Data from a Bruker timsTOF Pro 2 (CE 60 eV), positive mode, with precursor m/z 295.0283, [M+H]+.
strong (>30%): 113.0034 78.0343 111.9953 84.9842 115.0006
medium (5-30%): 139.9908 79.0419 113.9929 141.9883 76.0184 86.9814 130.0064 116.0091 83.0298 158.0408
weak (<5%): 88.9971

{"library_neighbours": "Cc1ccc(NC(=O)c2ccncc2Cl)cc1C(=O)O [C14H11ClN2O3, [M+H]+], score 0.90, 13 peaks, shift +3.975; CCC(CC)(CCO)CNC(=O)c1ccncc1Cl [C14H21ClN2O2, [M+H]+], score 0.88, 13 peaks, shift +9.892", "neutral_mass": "294.0207", "formula": "C13H8ClFN2O3", "smiles": "O=C(O)c1cc(NC(=O)c2ccncc2Cl)ccc1F", "name": "5-(3-chloropyridine-4-amido)-2-fluorobenzoic acid"}
